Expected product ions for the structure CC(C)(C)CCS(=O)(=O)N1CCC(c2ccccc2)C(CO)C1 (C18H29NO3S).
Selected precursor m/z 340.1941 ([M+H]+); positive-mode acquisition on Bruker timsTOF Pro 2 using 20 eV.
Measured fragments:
- big peaks (above 30% of base peak): 322.184 192.106 218.122 340.195 174.128
- mid-size peaks (5-30%): 131.086 178.090 157.102 173.120 145.102 129.070 85.102 238.090
- small peaks (below 5%): 172.112 268.137 192.138 91.055
CCS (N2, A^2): 184.7
